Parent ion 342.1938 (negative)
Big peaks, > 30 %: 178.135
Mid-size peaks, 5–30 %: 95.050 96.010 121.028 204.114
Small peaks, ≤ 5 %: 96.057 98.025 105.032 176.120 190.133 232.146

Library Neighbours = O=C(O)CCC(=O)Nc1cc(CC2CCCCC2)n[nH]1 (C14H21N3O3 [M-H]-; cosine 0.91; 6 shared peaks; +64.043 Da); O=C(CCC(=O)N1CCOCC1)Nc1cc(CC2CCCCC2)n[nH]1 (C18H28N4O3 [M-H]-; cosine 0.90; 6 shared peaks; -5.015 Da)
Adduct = [M-H]-
Formula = C18H25N5O2
Smiles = o1nc(C2CC2)nc1CCC(=O)Nc1cc(CC2CCCCC2)n[nH]1
Instrument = Bruker timsTOF Pro 2
Collision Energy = 60 eV
Ccs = 201.8
